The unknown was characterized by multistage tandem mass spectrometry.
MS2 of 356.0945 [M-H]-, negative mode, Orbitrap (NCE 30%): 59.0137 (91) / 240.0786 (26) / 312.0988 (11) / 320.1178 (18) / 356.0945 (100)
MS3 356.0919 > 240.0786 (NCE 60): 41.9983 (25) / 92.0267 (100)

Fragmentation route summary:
C16H20Cl2N3O2- -(C3H10Cl2)-> C13H10N3O2-
Question: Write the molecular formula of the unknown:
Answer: C16H21Cl2N3O2
Question: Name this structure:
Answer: Bendamustine
Question: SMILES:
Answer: ClCCN(CCCl)c1ccc2c(c1)nc(CCCC(=O)O)n2C
